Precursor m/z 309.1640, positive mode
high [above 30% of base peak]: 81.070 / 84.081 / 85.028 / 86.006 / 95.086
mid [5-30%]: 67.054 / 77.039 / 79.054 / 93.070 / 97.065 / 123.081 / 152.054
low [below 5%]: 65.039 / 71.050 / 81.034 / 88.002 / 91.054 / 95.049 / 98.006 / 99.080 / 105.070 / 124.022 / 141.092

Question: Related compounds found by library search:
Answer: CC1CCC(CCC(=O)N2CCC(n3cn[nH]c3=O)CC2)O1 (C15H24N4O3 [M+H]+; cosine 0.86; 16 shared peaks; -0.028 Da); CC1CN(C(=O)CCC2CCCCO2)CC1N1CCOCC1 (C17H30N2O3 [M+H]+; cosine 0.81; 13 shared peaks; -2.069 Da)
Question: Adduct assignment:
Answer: [M+H]+
Question: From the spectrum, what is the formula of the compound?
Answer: C16H24N2O2S
Question: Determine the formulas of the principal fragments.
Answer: 97.065 C6H9O+; 95.086 C7H11+; 86.006 C3H4NS+; 85.028 C4H5O2+; 84.081 C5H10N+; 81.070 C6H9+; 79.054 C6H7+; 67.054 C5H7+
Question: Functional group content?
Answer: amide; piperidine; thiazole
Question: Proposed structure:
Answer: O=C(CCC1CCCCO1)N1CCCCC1c1nccs1
Question: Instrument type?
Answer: Bruker timsTOF Pro 2
Question: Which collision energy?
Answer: 60 eV
Question: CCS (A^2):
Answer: 172.0
